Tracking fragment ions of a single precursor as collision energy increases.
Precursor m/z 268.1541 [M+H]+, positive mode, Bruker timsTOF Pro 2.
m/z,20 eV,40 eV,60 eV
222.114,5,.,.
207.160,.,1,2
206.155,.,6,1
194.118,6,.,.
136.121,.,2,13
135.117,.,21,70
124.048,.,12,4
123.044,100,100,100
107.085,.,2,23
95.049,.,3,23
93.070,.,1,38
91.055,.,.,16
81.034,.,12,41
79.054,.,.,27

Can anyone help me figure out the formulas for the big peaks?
123.044 C7H7O2+; 95.049 C6H7O+; 81.034 C5H5O+; 79.054 C6H7+
Elemental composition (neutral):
C14H21NO4
Report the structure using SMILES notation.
CCOC(=O)C(C)(C)N(C)C(=O)c1cc(C)oc1C
